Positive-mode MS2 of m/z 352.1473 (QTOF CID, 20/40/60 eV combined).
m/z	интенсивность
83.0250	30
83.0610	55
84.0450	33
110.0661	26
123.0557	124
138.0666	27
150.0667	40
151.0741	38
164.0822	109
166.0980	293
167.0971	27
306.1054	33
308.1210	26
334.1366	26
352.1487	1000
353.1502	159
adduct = [M+H]+
neutral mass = 351.1394
precursor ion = C17H20F2N3O3+
fragments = 166.0980 C8H12N3O+; 164.0822 C8H10N3O+; 123.0557 C6H7N2O+
formula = C17H19F2N3O3
rdbe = 9
groups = methoxy; benzene ring; morpholine; pyrimidine
smiles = COc1cc(C)nc(N2CCOC(c3ccc(OC(F)F)cc3)C2)n1
